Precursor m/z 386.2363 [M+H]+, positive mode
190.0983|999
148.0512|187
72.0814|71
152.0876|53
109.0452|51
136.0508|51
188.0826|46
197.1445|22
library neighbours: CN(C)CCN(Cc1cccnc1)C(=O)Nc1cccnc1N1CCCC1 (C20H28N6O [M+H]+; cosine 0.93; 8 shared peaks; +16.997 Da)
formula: C21H28FN5O
diagnostic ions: 109.0452 = fluorobenzyl
smiles: CN(C)CCN(Cc1ccc(F)cc1)C(=O)Nc1cccnc1N1CCCC1
instrument: Bruker timsTOF Pro 2
collision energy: 40 eV
ccs: 192.9
